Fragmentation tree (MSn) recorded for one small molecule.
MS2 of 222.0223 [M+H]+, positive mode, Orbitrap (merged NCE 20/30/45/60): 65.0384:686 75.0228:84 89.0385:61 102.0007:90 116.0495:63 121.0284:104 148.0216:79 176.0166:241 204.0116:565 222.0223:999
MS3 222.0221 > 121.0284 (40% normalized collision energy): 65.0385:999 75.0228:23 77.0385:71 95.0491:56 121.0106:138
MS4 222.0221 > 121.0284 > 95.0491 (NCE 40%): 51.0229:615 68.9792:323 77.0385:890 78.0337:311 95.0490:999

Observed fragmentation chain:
C10H8NO3S+ -(C3H3NOS)-> C7H5O2+
- Anyone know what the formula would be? C10H7NO3S
- Annotation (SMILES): O=C(O)c1cccc(Oc2nccs2)c1
- Which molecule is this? 3-(1,3-thiazol-2-yloxy)benzoic acid
